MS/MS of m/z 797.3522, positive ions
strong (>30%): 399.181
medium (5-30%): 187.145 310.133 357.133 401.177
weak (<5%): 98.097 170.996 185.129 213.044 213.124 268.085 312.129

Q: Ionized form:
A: [2M+H]+
Q: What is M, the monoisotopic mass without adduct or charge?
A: 398.1721
Q: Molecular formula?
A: C18H27ClN4O4
Q: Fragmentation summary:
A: 357.133 C15H22ClN4O4+, 187.145 C9H19N2O2+, 98.097 C6H12N+
Q: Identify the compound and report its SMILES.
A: O(c1ncc(Cl)cc1NC(=O)N1CCCC(N(C)CC(=O)O)CC1)C(C)C
Q: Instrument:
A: Bruker timsTOF Pro 2
Q: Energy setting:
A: 40 eV
Q: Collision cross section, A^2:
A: 258.2
